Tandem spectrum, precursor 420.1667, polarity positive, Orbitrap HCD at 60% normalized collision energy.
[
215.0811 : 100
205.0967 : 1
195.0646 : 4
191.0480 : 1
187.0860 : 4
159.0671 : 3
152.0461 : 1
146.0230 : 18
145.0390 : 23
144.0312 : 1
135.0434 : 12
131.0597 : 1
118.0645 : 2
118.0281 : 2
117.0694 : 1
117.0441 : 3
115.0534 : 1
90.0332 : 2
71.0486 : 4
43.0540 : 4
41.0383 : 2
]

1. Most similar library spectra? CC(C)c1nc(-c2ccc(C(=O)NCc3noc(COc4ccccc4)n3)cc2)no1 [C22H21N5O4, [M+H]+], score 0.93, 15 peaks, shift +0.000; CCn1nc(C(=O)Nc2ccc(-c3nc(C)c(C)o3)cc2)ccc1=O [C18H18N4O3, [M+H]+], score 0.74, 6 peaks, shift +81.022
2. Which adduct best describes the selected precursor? [M+H]+
3. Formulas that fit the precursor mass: C21H29Cl2F2NO (0.0 ppm), C22H21N5O4 (+0.2 ppm), C14H31ClFN5O2S2 (+0.6 ppm), C18H26FNO9 (+0.6 ppm), C20H23F2N5OS (+0.7 ppm); 73 CHNOPSFCl formulas within 5 ppm
4. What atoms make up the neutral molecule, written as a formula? C22H21N5O4
5. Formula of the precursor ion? C22H22N5O4+
6. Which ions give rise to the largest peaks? 215.0811 C12H11N2O2+; 187.0860 C11H11N2O+; 146.0230 C8H4NO2+; 145.0390 C8H5N2O+; 43.0540 C3H7+
7. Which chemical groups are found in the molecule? amide, methoxy, benzene ring
8. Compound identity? N-{[5-(4-METHOXYPHENYL)-1,2,4-OXADIAZOL-3-YL]METHYL}-4-[5-(PROPAN-2-YL)-1,2,4-OXADIAZOL-3-YL]BENZAMIDE
9. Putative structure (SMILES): c1cc(C(=O)NCc2noc(-c3ccc(OC)cc3)n2)ccc1-c1noc(C(C)C)n1
